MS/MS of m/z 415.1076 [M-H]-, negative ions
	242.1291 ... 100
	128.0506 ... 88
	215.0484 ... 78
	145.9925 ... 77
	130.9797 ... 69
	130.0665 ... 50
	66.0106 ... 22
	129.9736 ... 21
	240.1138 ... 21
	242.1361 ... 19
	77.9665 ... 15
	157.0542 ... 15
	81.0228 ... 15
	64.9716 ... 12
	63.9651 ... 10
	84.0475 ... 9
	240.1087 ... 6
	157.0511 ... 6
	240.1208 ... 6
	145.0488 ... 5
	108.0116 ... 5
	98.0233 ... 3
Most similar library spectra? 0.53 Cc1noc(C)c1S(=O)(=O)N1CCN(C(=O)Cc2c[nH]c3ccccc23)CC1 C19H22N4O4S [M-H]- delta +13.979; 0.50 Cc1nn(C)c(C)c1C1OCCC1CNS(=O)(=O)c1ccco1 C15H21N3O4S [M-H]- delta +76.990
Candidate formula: C19H20N4O5S
Q: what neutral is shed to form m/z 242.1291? C5H3NO4S
Unsaturation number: 12
Which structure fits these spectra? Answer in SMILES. NC(=O)c1ccc(S(=O)(=O)N2CCN(C(=O)Cc3c[nH]c4ccccc34)CC2)o1
Instrument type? Bruker timsTOF Pro 2
Collision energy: 60 eV
Collision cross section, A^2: 184.3
